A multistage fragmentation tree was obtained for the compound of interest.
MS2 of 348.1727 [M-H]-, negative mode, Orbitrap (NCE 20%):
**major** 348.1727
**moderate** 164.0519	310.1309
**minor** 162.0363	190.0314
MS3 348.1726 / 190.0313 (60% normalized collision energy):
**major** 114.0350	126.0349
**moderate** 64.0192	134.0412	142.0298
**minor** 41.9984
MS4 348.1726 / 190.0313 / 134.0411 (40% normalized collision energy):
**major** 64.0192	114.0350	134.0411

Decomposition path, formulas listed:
C18H23FN3O3-, minus C8H18N2O gives C10H5FNO2-, minus C2O2 gives C8H5FN-
1. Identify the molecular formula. C18H24FN3O3
2. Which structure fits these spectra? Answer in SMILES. CC1(C)CN(CCNC(=O)C2CC(=O)Nc3cc(F)ccc32)CCO1
